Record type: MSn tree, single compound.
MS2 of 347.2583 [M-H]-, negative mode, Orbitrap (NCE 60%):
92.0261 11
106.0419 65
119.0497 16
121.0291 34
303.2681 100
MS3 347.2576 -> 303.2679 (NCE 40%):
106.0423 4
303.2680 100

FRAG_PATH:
C22H35O3- -(CO2)-> C21H35O-
formula: C22H36O3
np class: Polyketides > Aromatic polyketides
smiles: C(CCC)CCCCCCCCCCCc1cccc(O)c1C(=O)O
name: Anacardic acid
